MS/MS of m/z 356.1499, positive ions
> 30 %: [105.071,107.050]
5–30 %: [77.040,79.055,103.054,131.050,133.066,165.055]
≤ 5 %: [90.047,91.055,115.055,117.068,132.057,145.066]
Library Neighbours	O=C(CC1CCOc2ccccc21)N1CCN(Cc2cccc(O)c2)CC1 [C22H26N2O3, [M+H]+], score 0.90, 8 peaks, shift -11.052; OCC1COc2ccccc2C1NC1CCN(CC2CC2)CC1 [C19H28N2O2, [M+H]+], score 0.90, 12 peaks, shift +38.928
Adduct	[M+H]+
Formula	C20H21NO5
Groups	carboxylic acid, amide, benzene ring
Name	2-(3-{[2-(3,4-dihydro-2H-1-benzopyran-4-yl)acetamido]methyl}phenoxy)acetic acid
Smiles	O=C(O)COc1cccc(CNC(=O)CC2CCOc3ccccc32)c1
Instrument	Bruker timsTOF Pro 2
Collision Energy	60 eV
Ccs	180.6
